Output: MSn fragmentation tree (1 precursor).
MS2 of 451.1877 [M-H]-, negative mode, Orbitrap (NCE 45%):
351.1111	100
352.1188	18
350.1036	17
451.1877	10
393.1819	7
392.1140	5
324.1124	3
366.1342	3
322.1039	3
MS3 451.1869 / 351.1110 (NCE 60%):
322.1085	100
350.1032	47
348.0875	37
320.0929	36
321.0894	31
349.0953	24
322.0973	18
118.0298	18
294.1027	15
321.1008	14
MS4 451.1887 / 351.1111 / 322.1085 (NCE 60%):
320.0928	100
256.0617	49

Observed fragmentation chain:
C26H23N6O2-, minus C5H10NO gives C21H13N5O-, minus CHO gives C20H12N5-
Candidate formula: C26H24N6O2. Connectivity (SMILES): CC(C)NC(=O)COc1cccc(-c2nc(Nc3ccc4[nH]ncc4c3)c3ccccc3n2)c1.
